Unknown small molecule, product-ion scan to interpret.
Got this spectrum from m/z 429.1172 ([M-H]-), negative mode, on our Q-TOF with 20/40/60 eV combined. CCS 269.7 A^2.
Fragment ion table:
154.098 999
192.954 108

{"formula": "C18H24ClFN4O3S", "smiles": "c1c(F)cc(S(=O)(=O)NC2(c3noc(CN(CC)CC)n3)CCCC2)cc1Cl"}
